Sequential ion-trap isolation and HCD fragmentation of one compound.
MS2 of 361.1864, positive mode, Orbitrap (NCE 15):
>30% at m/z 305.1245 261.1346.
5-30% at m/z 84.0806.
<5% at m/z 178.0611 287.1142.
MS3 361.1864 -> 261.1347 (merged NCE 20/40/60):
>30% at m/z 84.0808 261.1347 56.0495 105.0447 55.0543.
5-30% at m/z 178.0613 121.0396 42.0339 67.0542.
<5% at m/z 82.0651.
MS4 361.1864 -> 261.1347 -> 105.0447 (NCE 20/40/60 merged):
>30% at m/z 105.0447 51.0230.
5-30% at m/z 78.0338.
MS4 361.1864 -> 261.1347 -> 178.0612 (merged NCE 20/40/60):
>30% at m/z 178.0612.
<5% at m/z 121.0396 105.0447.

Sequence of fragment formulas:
C18H25N4O4+ -(C5H8O2)-> C13H17N4O2+ -(C7H12N2O2)-> C6H5N2+
C18H25N4O4+ -(C5H8O2)-> C13H17N4O2+ -(C5H9N)-> C8H8N3O2+
Question: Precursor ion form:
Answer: [M+H]+
Question: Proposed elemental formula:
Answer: C18H24N4O4
Question: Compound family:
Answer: Organoheterocyclic compounds > Piperidines > Piperidinecarboxylic acids and derivatives
Question: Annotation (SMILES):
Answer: CC(C)(C)OC(=O)N1CCC(OCc2nc(-c3ccncc3)no2)CC1
